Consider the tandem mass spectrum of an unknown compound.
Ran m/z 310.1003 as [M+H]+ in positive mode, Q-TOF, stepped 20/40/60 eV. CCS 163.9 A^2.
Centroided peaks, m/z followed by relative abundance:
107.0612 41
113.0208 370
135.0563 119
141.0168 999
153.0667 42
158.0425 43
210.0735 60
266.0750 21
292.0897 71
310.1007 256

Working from [M+H]+: M = 310.1003 - 1.0073 = 309.0930 Da.
Note: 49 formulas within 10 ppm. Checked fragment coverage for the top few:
C14H13F2N3O3 +1.7 ppm, 100%
C11H14F3N3O4 -2.0 ppm, 100%
C9H14ClF2N7O +4.5 ppm, 100%
C8H14F2N7O2P +5.0 ppm, 100%
Explained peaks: C14H13F2N3O3 ties C11H14F3N3O4. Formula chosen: C14H13F2N3O3 (+1.7 ppm, RDBE 9).
Which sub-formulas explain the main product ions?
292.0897 C14H12F2N3O2+, loss of water (H2O)
210.0735 C11H10F2NO+, loss of C3H4N2O2
158.0425 C7H6F2NO+, loss of C7H8N2O2
113.0208 C6H3F2+, loss of C8H11N3O3
Observed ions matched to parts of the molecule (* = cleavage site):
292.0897 *CC(NC(=O)c1ccc(F)c(F)c1)C(C*)Oc1cn[nH]c1
158.0425 *NC(=O)c1ccc(F)c(F)c1
113.0208 *c1ccc(F)c(F)c1
Which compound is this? 3,4-difluoro-N-[(3S,4S)-4-(1H-pyrazol-4-yloxy)oxolan-3-yl]benzamide, C14H13F2N3O3, SMILES O=C(NC1COCC1Oc1cn[nH]c1)c1ccc(F)c(F)c1.
